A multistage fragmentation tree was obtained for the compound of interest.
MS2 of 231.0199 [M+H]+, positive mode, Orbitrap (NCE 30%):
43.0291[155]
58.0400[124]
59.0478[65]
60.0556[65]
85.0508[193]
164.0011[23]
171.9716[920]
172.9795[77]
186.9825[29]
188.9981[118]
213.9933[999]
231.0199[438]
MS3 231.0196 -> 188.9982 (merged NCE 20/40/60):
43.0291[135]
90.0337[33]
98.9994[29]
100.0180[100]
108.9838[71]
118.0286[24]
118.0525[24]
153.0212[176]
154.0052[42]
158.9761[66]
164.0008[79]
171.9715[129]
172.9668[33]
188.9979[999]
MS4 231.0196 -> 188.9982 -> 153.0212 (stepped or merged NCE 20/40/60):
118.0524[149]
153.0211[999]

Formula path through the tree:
C8H9Cl2N4+ -(CH2N2)-> C7H7Cl2N2+ -(ClH)-> C7H6ClN2+
Anyone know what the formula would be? C8H8Cl2N4
In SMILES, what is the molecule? NC(N)=NN=Cc1c(Cl)cccc1Cl
Which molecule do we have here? guanabenz
